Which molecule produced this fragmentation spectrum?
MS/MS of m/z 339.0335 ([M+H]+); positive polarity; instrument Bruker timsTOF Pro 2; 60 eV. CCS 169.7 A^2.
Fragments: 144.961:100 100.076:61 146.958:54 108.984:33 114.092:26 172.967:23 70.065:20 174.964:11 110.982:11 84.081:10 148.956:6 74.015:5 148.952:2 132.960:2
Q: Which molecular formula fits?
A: C12H16Cl2N2O3S
Q: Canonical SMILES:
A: O=S(=O)(NCCN1CCOCC1)c1cc(Cl)ccc1Cl
